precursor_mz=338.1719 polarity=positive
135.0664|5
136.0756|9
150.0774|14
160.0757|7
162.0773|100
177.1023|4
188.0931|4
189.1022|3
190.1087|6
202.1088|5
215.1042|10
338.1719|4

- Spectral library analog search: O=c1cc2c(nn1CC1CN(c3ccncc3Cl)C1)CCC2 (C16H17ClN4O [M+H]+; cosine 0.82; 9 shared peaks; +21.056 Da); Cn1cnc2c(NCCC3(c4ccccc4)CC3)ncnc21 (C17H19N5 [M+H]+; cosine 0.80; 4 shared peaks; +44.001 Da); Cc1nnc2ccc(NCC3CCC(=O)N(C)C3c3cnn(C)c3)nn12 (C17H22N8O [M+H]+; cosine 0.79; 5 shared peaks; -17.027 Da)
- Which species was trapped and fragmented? [M+H]+
- What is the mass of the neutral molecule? 337.1651
- Candidate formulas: C17H19N7O (-1.4 ppm), C19H22F3NO (-2.2 ppm), C11H24ClF4N5 (-3.0 ppm), C14H20FN7O2 (-4.8 ppm); 17 CHNOPSFCl formulas within 5 ppm
- Based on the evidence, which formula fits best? C17H19N7O
- Suggested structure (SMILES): Cc1nnc2ccc(N3CC(Cn4nc5c(cc4=O)CCC5)C3)nn12
- Instrument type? Orbitrap ID-X
- Collision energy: NCE 45
